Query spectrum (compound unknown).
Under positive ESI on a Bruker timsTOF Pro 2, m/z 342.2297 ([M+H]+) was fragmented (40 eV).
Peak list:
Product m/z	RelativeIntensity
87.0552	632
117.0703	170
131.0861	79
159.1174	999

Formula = C19H27N5O
Smiles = CCc1nncn1CCNC(=O)NC(C)c1ccc2c(c1)CCCC2
